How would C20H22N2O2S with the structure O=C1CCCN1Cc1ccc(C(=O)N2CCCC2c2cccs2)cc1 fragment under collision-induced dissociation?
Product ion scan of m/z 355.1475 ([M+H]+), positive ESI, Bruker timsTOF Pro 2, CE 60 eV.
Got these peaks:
(89.0389,1.00) (C7H5+)|(91.0547,0.53) (C7H7+)|(97.0110,0.30) (C5H5S+)|(98.0605,0.24) (C5H8NO+)|(105.0340,0.29) (C7H5O+)|(106.0655,0.25) (C7H8N+)|
(174.0918,0.69) (C11H12NO+)|(202.0865,0.72) (C12H12NO2+)
CCS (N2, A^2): 180.8
